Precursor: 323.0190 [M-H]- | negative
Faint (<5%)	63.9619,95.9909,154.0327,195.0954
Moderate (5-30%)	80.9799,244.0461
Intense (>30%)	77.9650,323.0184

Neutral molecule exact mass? 324.0272. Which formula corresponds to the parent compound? C10H16N2O4S3. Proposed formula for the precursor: C10H15N2O4S3-. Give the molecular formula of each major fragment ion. 244.0461 C10H14NO2S2-, 80.9799 C4HS-, 77.9650 NO2S-, 63.9619 O2S-. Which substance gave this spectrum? dorzolamide. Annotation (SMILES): CCNC1CC(C)S(=O)(=O)c2sc(S(N)(=O)=O)cc21. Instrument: Orbitrap ID-X. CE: merged NCE 20/30/45/60.
